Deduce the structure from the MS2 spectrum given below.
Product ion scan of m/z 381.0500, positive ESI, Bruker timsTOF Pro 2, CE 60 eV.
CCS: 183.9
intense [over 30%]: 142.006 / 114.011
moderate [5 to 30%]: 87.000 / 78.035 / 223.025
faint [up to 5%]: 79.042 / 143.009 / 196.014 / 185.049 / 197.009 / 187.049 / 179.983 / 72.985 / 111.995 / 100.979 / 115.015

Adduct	[M+H]+
Neutral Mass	380.0419
Formula	C14H13Cl2F3N4O
Rdbe	8
Smiles	Cn1cc(Cl)cc1C(=O)NCCNc1ncc(C(F)(F)F)cc1Cl
Name	4-chloro-N-(2-{[3-chloro-5-(trifluoromethyl)pyridin-2-yl]amino}ethyl)-1-methyl-1H-pyrrole-2-carboxamide
